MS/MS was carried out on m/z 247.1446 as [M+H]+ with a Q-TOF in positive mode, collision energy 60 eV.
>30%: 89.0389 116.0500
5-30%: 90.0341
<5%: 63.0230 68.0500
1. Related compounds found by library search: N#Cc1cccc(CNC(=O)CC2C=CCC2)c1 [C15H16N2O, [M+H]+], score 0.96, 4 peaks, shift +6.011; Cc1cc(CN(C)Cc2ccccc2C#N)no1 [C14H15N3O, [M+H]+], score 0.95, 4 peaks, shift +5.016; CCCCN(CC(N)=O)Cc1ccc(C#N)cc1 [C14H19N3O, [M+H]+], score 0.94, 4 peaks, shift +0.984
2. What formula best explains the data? C14H18N2O2
3. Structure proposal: C(#N)c1ccc(CN2CC(OC)CC2CO)cc1
4. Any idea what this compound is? 4-{[(2S,4R)-2-(hydroxymethyl)-4-methoxypyrrolidin-1-yl]methyl}benzonitrile
